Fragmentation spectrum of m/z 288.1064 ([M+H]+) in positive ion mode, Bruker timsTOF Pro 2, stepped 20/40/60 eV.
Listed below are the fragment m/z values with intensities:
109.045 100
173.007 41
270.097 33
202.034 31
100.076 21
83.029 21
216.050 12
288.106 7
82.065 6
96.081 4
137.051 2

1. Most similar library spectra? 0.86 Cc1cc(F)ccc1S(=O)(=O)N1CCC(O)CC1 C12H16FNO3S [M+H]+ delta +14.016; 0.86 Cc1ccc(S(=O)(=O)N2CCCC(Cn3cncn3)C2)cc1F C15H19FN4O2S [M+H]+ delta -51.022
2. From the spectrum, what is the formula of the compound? C13H18FNO3S
3. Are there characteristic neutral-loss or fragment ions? 109.045 = fluorobenzyl
4. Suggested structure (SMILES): C1(O)CCN(S(=O)(=O)c2ccc(F)cc2C)C(C)C1
